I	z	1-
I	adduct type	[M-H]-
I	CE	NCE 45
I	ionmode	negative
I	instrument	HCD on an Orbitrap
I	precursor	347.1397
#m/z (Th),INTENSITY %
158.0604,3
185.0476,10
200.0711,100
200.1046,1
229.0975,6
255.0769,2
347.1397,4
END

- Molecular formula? C21H20N2O3
- Canonical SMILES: COC(=O)c1ccc2[nH]c3c(c2c1)CCN(C(=O)Cc1ccccc1)C3
